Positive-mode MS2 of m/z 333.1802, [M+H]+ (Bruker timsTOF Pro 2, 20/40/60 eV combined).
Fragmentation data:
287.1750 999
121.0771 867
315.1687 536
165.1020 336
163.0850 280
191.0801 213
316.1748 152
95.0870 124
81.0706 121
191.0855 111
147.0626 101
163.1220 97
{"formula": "C18H24N2O4", "smiles": "CC(=O)N(C)c1ccc(NC(=O)CC2(C(=O)O)CCCCC2)cc1"}
